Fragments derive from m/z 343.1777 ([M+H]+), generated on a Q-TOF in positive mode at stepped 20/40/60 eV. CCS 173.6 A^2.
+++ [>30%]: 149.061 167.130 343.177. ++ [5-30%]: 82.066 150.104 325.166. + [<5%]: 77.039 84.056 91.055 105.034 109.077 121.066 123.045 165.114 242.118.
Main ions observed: 325.166 C18H21N4O2+; 167.130 C8H15N4+; 150.104 C8H12N3+; 149.061 C9H9O2+; 82.066 C5H8N+. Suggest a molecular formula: C18H22N4O3. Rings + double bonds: 10. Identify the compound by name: 2-(2,3-dihydro-1,4-benzodioxin-6-yl)-1-[4-(4-methyl-4H-1,2,4-triazol-3-yl)piperidin-1-yl]ethan-1-one. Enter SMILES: Cn1cnnc1C1CCN(C(=O)Cc2ccc3c(c2)OCCO3)CC1.
